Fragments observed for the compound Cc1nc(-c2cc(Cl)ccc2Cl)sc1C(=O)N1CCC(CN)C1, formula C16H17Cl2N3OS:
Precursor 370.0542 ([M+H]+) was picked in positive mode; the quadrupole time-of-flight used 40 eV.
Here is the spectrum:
strong (>30%): 241.9596 [C10H6Cl2NS+] 269.9546 [C11H6Cl2NOS+]
medium (5-30%): 70.9953 188.9332
Collision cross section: 192.9
